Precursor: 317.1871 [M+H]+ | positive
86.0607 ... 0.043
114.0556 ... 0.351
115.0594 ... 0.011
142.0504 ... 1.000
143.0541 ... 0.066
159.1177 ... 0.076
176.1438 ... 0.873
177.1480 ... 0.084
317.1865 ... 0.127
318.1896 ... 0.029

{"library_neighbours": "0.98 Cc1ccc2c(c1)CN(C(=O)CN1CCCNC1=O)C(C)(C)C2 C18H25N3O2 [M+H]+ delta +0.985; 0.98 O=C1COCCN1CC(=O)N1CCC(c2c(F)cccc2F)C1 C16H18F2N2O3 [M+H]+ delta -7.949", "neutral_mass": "316.1787", "formula": "C18H24N2O3", "smiles": "Cc1ccc(C)c(C2CCCN2C(=O)CN2CCOCC2=O)c1", "name": "4-{2-[2-(2,5-dimethylphenyl)pyrrolidin-1-yl]-2-oxoethyl}morpholin-3-one", "instrument": "Bruker timsTOF Pro 2", "collision_energy": "20 eV", "ccs": "169.1"}
